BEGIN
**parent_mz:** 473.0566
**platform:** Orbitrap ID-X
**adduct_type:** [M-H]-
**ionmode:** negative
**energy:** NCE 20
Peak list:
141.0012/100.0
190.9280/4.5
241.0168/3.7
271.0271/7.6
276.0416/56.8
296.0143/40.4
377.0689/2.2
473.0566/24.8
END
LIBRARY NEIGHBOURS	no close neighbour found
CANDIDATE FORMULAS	C15H21ClF6N2O2S2 (+0.3 ppm), C13H20F5N2O7PS (-2.2 ppm), C26H13F3N2O2S (-2.3 ppm), C22H19ClN2O6S (-2.9 ppm), C15H10F4N8O6 (-4.4 ppm); 247 CHNOPSFCl formulas within 5 ppm
FORMULA	C22H19ClN2O6S
FRAGMENTS	296.0143 C13H11ClNO3S-, 271.0271 C14H8ClN2O2-, 141.0012 C6H5O2S-
SMILES	COc1ccc(Cl)cc1N(CC(=O)Nc1ccc2c(c1)OCO2)S(=O)(=O)c1ccccc1
